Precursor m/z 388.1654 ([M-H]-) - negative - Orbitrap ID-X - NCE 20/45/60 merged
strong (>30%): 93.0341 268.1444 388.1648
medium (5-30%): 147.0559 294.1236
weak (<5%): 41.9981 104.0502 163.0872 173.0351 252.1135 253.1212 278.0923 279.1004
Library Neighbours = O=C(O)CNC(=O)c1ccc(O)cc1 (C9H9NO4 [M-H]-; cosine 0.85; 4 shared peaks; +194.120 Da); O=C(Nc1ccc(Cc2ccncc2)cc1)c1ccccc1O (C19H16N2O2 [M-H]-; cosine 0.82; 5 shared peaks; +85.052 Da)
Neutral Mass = 389.1739
Candidate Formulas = C14H31NO9S (+1.9 ppm), C21H22F3N3O (+3.0 ppm), C23H23N3O3 (-3.3 ppm); 45 CHNOPSFCl formulas within 5 ppm
Formula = C23H23N3O3
Precursor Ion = C23H22N3O3-
Class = Benzene and substituted derivatives / Anilides
Smiles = Cc1ccc(NC(=O)c2cccc(N(C)C)c2)cc1NC(=O)c1ccc(O)cc1
